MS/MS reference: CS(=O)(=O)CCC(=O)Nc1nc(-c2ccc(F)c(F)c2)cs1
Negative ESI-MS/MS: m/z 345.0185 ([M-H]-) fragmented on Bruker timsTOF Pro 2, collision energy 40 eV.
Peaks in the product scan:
# S (>30%)
78.9852 [CH3O2S-], 210.0061, 265.0245 [C12H7F2N2OS-]
# M (5-30%)
63.9619 [O2S-], 126.0022 [C5H4NOS-], 132.9968 [C4H5O3S-], 211.0140 [C9H5F2N2S-], 238.0137 [C11H6F2NOS-]
# W (<5%)
71.9908, 95.0246, 98.9913, 168.9933
CCS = 175.7
